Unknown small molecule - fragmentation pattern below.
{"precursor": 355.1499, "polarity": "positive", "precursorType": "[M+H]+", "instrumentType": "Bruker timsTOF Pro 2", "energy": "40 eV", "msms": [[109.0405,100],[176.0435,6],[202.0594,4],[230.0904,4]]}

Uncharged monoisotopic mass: 354.1416
Formula, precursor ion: C15H18F3N6O+
Give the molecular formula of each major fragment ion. 230.0904 C10H11F3N3+, 176.0435 C6H5F3N3+, 109.0405 C5H5N2O+
Calculated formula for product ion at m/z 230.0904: C10H11F3N3+
Precursor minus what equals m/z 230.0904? C5H7N3O
Deduce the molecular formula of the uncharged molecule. C15H17F3N6O
Sum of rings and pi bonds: 9
Which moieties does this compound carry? amide, piperidine, pyrazole, pyrimidine, trifluoromethyl
2D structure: Cn1cc(C(=O)NC2CCN(c3nccc(C(F)(F)F)n3)CC2)cn1
